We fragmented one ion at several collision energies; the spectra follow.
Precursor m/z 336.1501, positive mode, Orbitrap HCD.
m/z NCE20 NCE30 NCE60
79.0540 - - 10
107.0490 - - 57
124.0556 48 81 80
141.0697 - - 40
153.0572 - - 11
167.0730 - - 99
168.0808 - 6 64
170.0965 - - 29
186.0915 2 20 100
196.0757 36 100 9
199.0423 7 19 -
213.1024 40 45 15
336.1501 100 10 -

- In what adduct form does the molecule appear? [M+H]+
- What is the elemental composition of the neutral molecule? C20H18FN3O
- Annotation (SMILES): Cc1cccc(-c2cncc(C(=O)NC(C)c3ncccc3F)c2)c1
